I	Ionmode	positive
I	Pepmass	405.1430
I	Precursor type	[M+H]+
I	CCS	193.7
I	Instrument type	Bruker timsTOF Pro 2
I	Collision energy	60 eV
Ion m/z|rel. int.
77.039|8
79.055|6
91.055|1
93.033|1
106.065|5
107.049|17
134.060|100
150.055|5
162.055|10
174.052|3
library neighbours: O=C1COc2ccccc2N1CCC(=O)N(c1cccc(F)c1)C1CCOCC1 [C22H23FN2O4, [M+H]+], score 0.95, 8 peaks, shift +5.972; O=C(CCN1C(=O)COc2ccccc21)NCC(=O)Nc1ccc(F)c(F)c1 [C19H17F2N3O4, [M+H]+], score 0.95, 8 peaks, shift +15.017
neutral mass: 404.1348
candidate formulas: C21H19F3N2O3 (+2.3 ppm), C29H21Cl (+6.3 ppm), C10H26Cl2N10OS (-7.8 ppm); 163 CHNOPSFCl formulas within 10 ppm
formula: C21H19F3N2O3
fragments: 162.055 C9H8NO2+; 150.055 C8H8NO2+; 134.060 C8H8NO+; 107.049 C7H7O+; 106.065 C7H8N+; 79.055 C6H7+; 77.039 C6H5+
diagnostic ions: 77.039 = phenyl
rdbe: 12
smiles: N1(CCC(=O)N2CCCc3cc(C(F)(F)F)ccc32)C(=O)COc2ccccc21
